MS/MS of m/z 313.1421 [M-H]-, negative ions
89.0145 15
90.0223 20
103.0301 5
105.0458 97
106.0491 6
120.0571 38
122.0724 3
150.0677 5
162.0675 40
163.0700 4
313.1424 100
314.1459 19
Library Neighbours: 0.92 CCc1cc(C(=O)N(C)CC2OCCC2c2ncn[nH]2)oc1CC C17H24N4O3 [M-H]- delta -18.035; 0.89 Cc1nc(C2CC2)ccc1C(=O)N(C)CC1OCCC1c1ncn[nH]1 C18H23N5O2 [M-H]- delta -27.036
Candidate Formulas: C15H18N6O2 (+0.8 ppm), C11H23FN2O7 (+1.4 ppm), C10H21F3N6S (-2.1 ppm), C13H23N4O3P (-4.5 ppm); 37 CHNOPSFCl formulas within 10 ppm
Formula: C15H18N6O2
Fragments: 162.0675 C8H8N3O-; 150.0677 C7H8N3O-; 122.0724 C6H8N3-; 120.0571 C6H6N3-; 105.0458 C6H5N2-; 103.0301 C6H3N2-; 90.0223 C5H2N2-; 89.0145 C5HN2-
Groups: amide, nitrile
Smiles: CN(CC1OCCC1c1ncn[nH]1)C(=O)c1ccc(C#N)n1C
Name: 5-cyano-N,1-dimethyl-N-{[(2S,3S)-3-(1H-1,2,4-triazol-5-yl)oxolan-2-yl]methyl}-1H-pyrrole-2-carboxamide
Instrument: Bruker timsTOF Pro 2
Collision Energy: 20/40/60 eV combined
Ccs: 173.3
